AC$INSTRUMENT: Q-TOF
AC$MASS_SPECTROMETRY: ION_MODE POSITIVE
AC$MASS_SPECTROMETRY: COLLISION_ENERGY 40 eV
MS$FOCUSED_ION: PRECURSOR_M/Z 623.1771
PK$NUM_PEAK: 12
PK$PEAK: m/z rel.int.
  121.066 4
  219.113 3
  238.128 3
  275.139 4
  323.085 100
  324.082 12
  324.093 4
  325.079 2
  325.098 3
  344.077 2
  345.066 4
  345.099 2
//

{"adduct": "[2M+Na]+", "neutral_mass": "300.0944", "formula": "C13H17FN2O3S", "smiles": "CN(C)S(=O)(=O)CC(=O)NC1CC1c1cccc(F)c1"}
